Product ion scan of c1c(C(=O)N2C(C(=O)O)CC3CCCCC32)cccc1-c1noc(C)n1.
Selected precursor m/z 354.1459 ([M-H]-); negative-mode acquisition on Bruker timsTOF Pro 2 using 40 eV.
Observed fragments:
Dominant: 266.1304 83.0244 241.1335 268.1443 | Intermediate: 159.0560 268.1529 116.0387 265.1206 184.0867
Collision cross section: 195.8
